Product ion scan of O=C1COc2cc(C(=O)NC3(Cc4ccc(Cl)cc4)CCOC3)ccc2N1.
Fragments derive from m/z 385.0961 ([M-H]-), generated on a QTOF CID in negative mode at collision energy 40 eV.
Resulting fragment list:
# strong
163.052 [C8H7N2O2-]; 191.046 [C9H7N2O3-]; 231.078 [C12H11N2O3-]; 357.101 [C19H18ClN2O3-]; 385.097 [C20H18ClN2O4-]
# medium
120.045 [C7H6NO-]; 125.016 [C7H6Cl-]; 147.032; 148.040 [C8H6NO2-]; 161.035 [C8H5N2O2-]; 161.048; 201.068 [C11H9N2O2-]; 229.062 [C12H9N2O3-]; 259.073 [C13H11N2O4-]; 355.086 [C19H16ClN2O3-]
# weak
118.030 [C7H4NO-]; 145.041 [C8H5N2O-]
